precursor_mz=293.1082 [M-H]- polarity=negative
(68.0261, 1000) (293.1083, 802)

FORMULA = C13H18N4O2S
FRAGMENTS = 68.0261 C2H2N3-
SMILES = n1(CC(C)NS(=O)(=O)c2ccc(C)cc2C)cncn1
INSTRUMENT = Bruker timsTOF Pro 2
COLLISION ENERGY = 20 eV
CCS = 166.4
